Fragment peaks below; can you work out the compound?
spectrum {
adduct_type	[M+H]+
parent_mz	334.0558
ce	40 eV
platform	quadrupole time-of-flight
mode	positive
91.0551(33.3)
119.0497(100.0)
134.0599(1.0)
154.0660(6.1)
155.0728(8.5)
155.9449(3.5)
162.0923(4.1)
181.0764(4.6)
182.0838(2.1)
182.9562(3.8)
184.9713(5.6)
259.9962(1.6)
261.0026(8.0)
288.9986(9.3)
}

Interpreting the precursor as [M+H]+ gives M = 334.0558 - 1.0073, i.e. 333.0485 Da.
Elemental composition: C15H16BrN3O, +2.6 ppm, RDBE 9.
Consistent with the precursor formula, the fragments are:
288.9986 C13H10BrN2O+, loss of dimethylamine or ethylamine (C2H7N)
261.0026 C12H10BrN2+, loss of C3H7NO
184.9713 C6H6BrN2+, loss of C9H11NO
119.0497 C8H7O+, loss of C7H10BrN3
91.0551 C7H7+, loss of C8H10BrN3O; benzyl/tropylium
Possible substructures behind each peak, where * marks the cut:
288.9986 *C(=O)c1cccc(CNc2ncccc2Br)c1
261.0026 *c1cccc(CNc2ncccc2Br)c1
184.9713 *CNc1ncccc1Br
119.0497 *Cc1cccc(C(*)=O)c1
All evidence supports C15H16BrN3O with the connectivity CCNC(=O)c1cccc(CNc2ncccc2Br)c1.
